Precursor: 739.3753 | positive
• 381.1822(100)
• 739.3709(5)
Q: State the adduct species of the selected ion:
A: [2M+Na]+
Q: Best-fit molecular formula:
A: C17H30N2O4S
Q: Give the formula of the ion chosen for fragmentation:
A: C34H60N4NaO8S2+
Q: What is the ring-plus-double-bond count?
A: 4
Q: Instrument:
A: Bruker timsTOF Pro 2
Q: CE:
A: 20 eV
Q: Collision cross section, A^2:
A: 263.0
